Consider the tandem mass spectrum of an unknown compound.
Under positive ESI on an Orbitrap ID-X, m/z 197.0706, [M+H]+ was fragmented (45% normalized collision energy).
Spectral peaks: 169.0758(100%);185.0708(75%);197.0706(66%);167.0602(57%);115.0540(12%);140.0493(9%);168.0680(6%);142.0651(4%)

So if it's [M+H]+, the molecule itself is 197.0706 - 1.0073 = 196.0633 Da.
5 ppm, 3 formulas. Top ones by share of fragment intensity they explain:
C12H8N2O -1.7 ppm, 100%
C4H10ClFN6 -3.2 ppm, 33%
C7H8F4N2 +4.9 ppm, 0%
m/z 169.0758 fits C12H8N2O (as C11H9N2+) and rules out C4H10ClFN6.
Fragment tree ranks C12H8N2O first (-1.7 ppm, RDBE 10).
Here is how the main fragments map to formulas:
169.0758 C11H9N2+, loss of carbon monoxide (CO)
168.0680 C11H8N2+, loss of CHO
167.0602 C11H7N2+, loss of formaldehyde (CH2O)
Compound: 9H-pyrido[3,4-b]indole-1-carbaldehyde. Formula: C12H8N2O. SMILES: O=Cc1nccc2c1[nH]c1ccccc12.
Biosynthetic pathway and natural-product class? Alkaloids; Tryptophan alkaloids
Reported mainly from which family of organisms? Simaroubaceae
